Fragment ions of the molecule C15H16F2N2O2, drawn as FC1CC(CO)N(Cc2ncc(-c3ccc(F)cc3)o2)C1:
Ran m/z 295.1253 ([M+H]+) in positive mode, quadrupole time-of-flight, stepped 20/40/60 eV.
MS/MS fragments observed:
MZ,I(rel),ion
295.126,12,C15H17F2N2O2+
176.051,100,
132.082,42,C6H11FNO+
123.024,14,
121.045,94,
101.039,22,
95.030,6,C6H4F+
75.023,3,C6H3+
